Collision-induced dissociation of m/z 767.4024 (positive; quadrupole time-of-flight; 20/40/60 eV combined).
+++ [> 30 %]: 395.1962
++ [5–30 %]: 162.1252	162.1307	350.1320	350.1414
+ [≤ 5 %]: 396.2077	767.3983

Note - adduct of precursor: [2M+Na]+
Neutral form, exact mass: 372.2062
Which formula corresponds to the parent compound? C22H24N6
Major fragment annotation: 395.1962 C22H24N6Na+
Annotation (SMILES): c1ccccc1-c1cc(NC(C)C(c2ccccc2)N(C)C)n2ncnc2n1
Known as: N-[1-(dimethylamino)-1-phenylpropan-2-yl]-5-phenyl-[1,2,4]triazolo[1,5-a]pyrimidin-7-amine
